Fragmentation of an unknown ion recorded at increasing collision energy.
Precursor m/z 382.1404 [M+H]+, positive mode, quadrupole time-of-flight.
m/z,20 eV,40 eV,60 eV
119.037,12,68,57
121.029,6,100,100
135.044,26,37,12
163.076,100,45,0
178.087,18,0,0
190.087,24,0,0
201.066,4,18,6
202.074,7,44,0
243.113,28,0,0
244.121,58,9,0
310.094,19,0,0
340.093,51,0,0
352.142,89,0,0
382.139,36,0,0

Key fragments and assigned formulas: 340.093 C17H14N3O5+, 202.074 C11H10N2O2+, 201.066 C11H9N2O2+, 135.044 C8H7O2+, 121.029 C7H5O2+, 119.037 C7H5NO+. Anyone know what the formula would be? C20H19N3O5. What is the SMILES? CC(C)Oc1ccc(-c2nonc2NC(=O)C2COc3ccccc3O2)cc1.
